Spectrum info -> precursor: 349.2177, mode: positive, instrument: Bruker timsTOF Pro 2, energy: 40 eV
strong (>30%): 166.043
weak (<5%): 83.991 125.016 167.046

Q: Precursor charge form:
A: [M+H]+
Q: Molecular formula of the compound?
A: C17H28N6S
Q: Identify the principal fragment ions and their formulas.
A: 166.043 C7H8N3S+
Q: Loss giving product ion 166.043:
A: C10H21N3
Q: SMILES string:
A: Cc1nn2c(CNC3CCC(N4CCNCC4)CC3)c(C)nc2s1
